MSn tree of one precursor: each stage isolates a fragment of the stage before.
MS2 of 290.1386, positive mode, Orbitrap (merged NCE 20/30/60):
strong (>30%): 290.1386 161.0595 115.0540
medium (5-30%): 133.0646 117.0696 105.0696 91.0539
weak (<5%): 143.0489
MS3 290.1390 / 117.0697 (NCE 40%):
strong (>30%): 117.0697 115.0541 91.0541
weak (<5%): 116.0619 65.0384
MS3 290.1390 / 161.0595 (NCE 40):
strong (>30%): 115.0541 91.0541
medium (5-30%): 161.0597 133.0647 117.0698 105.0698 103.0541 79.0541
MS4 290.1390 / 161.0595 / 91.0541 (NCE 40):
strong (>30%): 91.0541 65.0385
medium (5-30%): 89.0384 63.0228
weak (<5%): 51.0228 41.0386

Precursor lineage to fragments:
C16H20NO4+, minus C7H11NO4 gives C9H9+
C16H20NO4+, minus C6H11NO2 gives C10H9O2+, minus C3H2O2 gives C7H7+
- Which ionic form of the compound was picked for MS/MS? [M+H]+
- What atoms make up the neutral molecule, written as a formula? C16H19NO4
- SMILES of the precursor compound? O=C(O)C1CCCCN1C(=O)c1cccc2c1COCC2
